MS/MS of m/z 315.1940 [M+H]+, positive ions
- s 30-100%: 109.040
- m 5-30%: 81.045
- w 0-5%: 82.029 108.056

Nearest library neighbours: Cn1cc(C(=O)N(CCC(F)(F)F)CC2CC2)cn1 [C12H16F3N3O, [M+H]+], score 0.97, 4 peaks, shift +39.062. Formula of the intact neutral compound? C16H22N6O. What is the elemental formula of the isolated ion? C16H23N6O+. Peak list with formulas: 109.040 C5H5N2O+; 81.045 C4H5N2+. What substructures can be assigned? amide, pyrazole, pyrimidine. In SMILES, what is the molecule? Cc1c(C(=O)NCc2cncnc2N)cnn1C1CCCCC1. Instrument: Bruker timsTOF Pro 2. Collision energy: 60 eV. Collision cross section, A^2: 188.3.
